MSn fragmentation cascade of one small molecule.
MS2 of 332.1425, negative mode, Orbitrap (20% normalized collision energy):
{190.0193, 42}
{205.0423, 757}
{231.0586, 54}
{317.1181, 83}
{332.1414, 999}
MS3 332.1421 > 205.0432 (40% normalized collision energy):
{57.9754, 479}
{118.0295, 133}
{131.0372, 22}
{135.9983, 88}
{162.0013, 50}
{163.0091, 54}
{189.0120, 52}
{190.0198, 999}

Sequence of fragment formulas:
C17H22N3O2S- -(C7H13NO)-> C10H9N2OS-
Precursor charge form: [M-H]-
Chemical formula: C17H23N3O2S
Structure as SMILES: COc1ccc(-c2cnc(SCCNC(=O)C(C)(C)C)[nH]2)cc1
